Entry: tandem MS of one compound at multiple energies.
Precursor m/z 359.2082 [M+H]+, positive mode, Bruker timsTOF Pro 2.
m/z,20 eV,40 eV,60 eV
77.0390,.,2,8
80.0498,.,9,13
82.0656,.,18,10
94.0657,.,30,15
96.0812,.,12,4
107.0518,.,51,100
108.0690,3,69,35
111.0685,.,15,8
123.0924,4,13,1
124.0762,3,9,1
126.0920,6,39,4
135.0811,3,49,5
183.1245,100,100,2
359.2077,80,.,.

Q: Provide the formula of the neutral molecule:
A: C19H26N4O3
Q: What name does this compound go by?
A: 3-(4-ethoxyphenyl)-1-[(3S,4S)-3-methoxy-4-(1-methyl-1H-1,2,3-triazol-4-yl)pyrrolidin-1-yl]propan-1-one
Q: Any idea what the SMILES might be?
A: CCOc1ccc(CCC(=O)N2CC(OC)C(c3cn(C)nn3)C2)cc1
